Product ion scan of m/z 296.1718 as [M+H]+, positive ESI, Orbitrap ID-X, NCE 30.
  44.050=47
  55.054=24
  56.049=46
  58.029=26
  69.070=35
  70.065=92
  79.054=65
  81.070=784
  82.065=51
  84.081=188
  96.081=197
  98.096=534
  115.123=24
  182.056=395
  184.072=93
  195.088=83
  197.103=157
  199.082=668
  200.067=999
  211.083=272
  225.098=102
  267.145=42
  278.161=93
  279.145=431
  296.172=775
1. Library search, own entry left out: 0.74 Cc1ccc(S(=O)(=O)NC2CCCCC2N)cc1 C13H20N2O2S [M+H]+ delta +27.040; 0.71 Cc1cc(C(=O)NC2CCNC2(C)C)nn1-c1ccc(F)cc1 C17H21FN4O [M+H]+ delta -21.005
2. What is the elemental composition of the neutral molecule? C13H21N5O3
3. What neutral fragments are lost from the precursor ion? H3N (ammonia) to 279.145
4. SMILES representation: CCCc1[nH]nc(C(=O)N2CC(CN)CC2C)c1[N+](=O)[O-]
